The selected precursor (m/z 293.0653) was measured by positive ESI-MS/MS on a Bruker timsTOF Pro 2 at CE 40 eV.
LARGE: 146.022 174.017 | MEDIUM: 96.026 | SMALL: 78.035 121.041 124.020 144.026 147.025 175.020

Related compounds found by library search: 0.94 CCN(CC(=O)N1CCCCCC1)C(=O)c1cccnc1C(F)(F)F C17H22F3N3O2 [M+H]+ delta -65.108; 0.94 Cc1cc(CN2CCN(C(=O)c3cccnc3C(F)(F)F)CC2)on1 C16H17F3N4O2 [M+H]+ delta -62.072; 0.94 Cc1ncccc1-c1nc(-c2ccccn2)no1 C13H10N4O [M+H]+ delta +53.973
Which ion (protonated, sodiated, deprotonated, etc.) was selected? [M+H]+
Formula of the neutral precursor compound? C13H7F3N4O
Putative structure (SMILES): n1oc(-c2cccnc2C(F)(F)F)nc1-c1ccccn1
